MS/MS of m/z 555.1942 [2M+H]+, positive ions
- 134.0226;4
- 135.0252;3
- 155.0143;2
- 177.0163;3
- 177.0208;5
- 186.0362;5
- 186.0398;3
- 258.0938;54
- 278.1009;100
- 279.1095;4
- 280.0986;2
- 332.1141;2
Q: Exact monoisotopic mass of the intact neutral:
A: 277.0926
Q: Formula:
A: C12H14F3NO3
Q: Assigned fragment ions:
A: 258.0938 C12H14F2NO3+, 186.0362 C8H6F2NO2+, 177.0163 C7H4F3O2+
Q: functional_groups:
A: amide; alcohol; furan; trifluoromethyl
Q: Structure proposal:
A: c1c(C)oc(C(F)(F)F)c1C(=O)N1CC(C)(CO)C1
Q: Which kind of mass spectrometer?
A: Bruker timsTOF Pro 2
Q: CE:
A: stepped 20/40/60 eV
